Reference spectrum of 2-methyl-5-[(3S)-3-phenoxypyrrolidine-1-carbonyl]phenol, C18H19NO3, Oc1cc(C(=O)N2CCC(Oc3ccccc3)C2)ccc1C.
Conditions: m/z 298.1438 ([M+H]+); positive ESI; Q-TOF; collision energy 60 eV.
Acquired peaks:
77.0389 : 1.00 [C6H5+]
79.0545 : 0.41 [C6H7+]
91.0542 : 0.05 [C7H7+]
107.0496 : 0.45 [C7H7O+]
121.0648 : 0.02 [C8H9O+]
135.0444 : 0.34 [C8H7O2+]
Collision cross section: 170.5
